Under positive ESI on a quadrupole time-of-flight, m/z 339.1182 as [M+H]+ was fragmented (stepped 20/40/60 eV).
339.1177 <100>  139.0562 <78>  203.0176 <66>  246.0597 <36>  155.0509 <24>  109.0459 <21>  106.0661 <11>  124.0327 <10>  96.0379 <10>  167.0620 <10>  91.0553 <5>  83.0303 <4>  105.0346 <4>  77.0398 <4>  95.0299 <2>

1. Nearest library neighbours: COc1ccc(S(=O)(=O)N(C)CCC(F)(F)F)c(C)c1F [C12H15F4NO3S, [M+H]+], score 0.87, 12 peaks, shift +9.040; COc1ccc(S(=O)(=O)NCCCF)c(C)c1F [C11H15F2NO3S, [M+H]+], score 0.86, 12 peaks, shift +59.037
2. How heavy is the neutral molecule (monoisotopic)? 338.1100
3. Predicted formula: C16H19FN2O3S
4. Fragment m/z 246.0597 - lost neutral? C6H7N
5. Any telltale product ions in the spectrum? 109.0459 = fluorobenzyl
6. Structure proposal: c1cc(S(=O)(=O)N(C)CCc2ccncc2)c(C)c(F)c1OC
7. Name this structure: 3-fluoro-4-methoxy-N,2-dimethyl-N-[2-(pyridin-4-yl)ethyl]benzene-1-sulfonamide
